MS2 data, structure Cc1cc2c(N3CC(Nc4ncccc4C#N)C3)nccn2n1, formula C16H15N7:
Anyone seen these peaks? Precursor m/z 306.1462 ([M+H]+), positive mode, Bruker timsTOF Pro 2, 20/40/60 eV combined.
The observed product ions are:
LARGE (over 30%): 187.098 / 306.147
MEDIUM (5 to 30%): 80.050 / 103.030 / 119.060 / 120.056 / 132.056 / 146.072 / 158.072 / 160.087 / 170.071
